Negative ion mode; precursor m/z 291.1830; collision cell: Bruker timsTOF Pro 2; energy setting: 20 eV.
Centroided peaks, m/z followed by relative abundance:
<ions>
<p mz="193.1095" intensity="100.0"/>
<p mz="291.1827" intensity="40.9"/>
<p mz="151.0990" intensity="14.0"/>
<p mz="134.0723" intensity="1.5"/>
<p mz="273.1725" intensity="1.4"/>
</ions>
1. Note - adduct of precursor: [M-H]-
2. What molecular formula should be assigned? C15H24N4O2
3. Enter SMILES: n1c[nH]nc1C1CCCCN1C(=O)CC1(O)CCCCC1
4. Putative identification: 2-(1-hydroxycyclohexyl)-1-[2-(1H-1,2,4-triazol-3-yl)piperidin-1-yl]ethan-1-one
